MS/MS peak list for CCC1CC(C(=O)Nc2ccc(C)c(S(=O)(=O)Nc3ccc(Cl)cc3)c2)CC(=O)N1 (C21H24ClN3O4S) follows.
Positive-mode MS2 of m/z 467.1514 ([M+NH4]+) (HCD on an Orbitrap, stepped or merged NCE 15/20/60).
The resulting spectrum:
strong (over 30%) | 55.054 [C4H7+] 127.018 [C9H3O+] 154.086 [C8H12NO2+] 450.125 [C21H25ClN3O4S+]
medium (5 to 30%) | 83.085 [C6H11+] 108.081 [C7H10N+] 110.060 [C6H8NO+] 126.091 [C7H12NO+]
